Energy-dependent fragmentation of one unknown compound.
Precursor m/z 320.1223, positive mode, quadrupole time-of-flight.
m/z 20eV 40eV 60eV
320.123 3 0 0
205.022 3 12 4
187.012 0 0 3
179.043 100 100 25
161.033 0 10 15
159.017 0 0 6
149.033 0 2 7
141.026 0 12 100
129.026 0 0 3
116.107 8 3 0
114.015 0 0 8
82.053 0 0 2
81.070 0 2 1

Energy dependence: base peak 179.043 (C6H6F3N2O+) at low CE -> 141.026 (C6H3F2N2+) at high CE.
Q: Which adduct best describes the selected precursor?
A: [M+H]+
Q: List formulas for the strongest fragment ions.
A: 205.022 C7H4F3N2O2+, 179.043 C6H6F3N2O+, 161.033 C6H4F3N2+, 141.026 C6H3F2N2+
Q: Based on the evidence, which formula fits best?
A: C13H16F3N3O3
Q: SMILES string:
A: O=C(NCC1CCCOC1)Nc1cc(C(F)(F)F)c[nH]c1=O
